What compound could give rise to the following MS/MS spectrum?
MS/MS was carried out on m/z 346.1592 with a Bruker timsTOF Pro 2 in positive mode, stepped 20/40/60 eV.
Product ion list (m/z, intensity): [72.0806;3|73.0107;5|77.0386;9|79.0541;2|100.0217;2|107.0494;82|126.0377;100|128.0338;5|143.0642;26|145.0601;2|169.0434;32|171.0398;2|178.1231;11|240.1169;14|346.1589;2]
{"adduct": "[M+H]+", "formula": "C18H23N3O2S", "smiles": "Cc1csc(C(C)NC(=O)N(Cc2ccc(O)cc2)CC2CC2)n1"}
